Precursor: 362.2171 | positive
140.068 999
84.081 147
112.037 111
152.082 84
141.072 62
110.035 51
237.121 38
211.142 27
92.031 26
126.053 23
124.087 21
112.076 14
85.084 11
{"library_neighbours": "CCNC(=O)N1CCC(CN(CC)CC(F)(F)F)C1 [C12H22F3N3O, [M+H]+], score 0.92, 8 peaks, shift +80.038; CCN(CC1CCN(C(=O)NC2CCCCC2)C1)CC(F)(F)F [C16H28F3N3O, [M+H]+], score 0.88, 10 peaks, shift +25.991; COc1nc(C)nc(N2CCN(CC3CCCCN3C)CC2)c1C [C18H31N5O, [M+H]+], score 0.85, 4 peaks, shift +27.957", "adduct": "[M+H]+", "formula": "C16H26F3N5O", "fragments": "237.121 C10H16F3N2O+; 152.082 C7H10N3O+; 140.068 C5H9F3N+; 112.037 C3H5F3N+; 110.035 C4H4N3O+; 84.081 C5H10N+", "smiles": "CCCn1cc(NC(=O)N2CCC(CN(CC)CC(F)(F)F)C2)cn1", "instrument": "Bruker timsTOF Pro 2", "collision_energy": "40 eV", "ccs": "183.9"}
